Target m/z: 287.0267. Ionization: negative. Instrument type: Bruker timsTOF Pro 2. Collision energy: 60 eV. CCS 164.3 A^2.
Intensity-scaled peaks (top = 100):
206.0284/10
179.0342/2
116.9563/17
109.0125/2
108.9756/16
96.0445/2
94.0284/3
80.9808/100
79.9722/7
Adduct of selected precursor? [M-H]-
Neutral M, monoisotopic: 288.0335
Precursor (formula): C11H12ClN2O3S-
Assigned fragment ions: 116.9563 C4H2ClS-; 108.9756 C5HOS-; 80.9808 C4HS-
Give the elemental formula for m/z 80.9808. C4HS-
Which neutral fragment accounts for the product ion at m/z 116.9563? C7H10N2O3
Anyone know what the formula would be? C11H13ClN2O3S
Determine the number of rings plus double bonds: 6
Identify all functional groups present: amide; alcohol; piperidine; thiophene; aryl chloride
Compound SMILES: N1(C(=O)c2ccc(Cl)s2)CCC(O)(C(N)=O)CC1
